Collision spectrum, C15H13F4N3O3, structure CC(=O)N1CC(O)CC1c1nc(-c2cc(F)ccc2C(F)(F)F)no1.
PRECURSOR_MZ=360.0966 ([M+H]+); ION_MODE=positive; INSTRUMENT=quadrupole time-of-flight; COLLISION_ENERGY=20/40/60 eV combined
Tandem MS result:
dominant (30-100%) at m/z 86.060 [C4H8NO+].
intermediate (5-30%) at m/z 68.050 [C4H6N+]; 128.071 [C6H10NO2+]; 318.087 [C13H12F4N3O2+]; 360.097 [C15H14F4N3O3+].
